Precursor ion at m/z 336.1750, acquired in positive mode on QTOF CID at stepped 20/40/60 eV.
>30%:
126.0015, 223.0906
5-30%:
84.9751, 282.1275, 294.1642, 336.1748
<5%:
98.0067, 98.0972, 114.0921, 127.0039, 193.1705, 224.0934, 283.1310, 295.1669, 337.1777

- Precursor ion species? [M+H]+
- What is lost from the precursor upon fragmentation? C2H2O (ketene) to 294.1642
- Which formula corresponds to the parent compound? C17H25N3O2S
- Any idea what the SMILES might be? CC(=O)N(C1CCC1)C1CCCN(C(=O)c2csnc2C)CC1
